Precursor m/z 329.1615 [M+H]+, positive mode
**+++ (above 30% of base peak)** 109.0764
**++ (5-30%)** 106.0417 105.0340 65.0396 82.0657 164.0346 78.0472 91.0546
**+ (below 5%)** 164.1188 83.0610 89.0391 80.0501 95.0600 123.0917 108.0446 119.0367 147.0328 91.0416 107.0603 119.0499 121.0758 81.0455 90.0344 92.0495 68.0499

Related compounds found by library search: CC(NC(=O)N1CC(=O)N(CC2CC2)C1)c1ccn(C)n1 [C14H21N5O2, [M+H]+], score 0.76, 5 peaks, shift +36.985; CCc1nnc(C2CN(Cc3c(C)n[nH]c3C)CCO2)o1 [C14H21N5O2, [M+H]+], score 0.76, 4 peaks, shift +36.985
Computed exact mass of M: 328.1535
Empirical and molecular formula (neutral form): C17H20N4O3
What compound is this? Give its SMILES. Cc1cccc(C(=O)N2CCC(c3ccnn3C)CC2)c1[N+](=O)[O-]
Instrument: Bruker timsTOF Pro 2
Energy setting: 60 eV
CCS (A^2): 179.6
